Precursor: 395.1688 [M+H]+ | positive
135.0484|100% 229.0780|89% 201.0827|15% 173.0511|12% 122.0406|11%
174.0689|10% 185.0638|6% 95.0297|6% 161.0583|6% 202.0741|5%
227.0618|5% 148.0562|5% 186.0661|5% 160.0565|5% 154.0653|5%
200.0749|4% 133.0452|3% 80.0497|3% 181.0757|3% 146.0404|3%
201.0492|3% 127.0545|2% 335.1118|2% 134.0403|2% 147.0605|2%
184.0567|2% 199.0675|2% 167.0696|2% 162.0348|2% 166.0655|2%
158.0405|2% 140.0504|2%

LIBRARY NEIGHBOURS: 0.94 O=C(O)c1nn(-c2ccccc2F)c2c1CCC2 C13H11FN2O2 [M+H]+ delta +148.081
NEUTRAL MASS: 394.1605
CANDIDATE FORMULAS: C17H32ClN2O2PS (+1.2 ppm), C22H20F2N4O (+2.6 ppm), C15H30Cl2F2N2O3 (+3.5 ppm), C19H27ClN4OS (+5.4 ppm), C25H19FN4 (+5.5 ppm); 121 CHNOPSFCl formulas within 10 ppm
FORMULA: C22H20F2N4O
FRAGMENTS: 229.0780 C13H10FN2O+; 201.0827 C12H10FN2+; 173.0511 C10H6FN2+; 122.0406 C7H5FN+; 95.0297 C6H4F+
SMILES: O=C(Nc1c(F)cccc1NC1CC1)c1nn(-c2ccccc2F)c2c1CCC2
INSTRUMENT: Bruker timsTOF Pro 2
COLLISION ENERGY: 60 eV
CCS: 196.2
